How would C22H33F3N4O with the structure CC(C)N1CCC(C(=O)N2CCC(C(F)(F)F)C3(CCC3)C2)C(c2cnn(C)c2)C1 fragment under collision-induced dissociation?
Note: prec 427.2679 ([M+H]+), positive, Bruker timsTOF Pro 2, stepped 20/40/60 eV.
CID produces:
<mz_values>95.0608 109.0764 135.0418 135.0922 147.0920 154.1028 164.1186 174.1039 175.0879 192.1122 194.1159 200.0885 234.1603 262.1417 368.1948 427.2693</mz_values>
<intensity_values>86 23 23 32 27 21 30 23 28 205 30 26 103 163 110 999</intensity_values>
